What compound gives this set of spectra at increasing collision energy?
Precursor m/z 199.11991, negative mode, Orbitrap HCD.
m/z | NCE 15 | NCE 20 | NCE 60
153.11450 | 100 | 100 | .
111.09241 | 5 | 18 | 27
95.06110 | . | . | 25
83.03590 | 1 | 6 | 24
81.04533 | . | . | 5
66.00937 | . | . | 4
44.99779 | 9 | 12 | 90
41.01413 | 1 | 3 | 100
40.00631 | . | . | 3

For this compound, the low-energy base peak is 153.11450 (C7H13N4-) and the high-energy base peak is 41.01413 (CHN2-).
{"adduct": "[M+HCOO]-", "fragments": "153.11450 C7H13N4-; 111.09241 C6H11N2-; 95.06110 C5H7N2-; 83.03590 C2H3N4-; 41.01413 CHN2-", "formula": "C7H14N4", "smiles": "CCC(C)(C)N=C(N)NC#N", "name": "Guancydine"}
